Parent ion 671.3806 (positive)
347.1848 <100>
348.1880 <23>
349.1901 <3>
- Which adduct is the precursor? [2M+Na]+
- Candidate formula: C19H24N4O
- Which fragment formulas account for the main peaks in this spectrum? 347.1848 C19H24N4NaO+
- Instrument: Bruker timsTOF Pro 2
- Collision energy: 20 eV
- CCS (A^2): 254.2
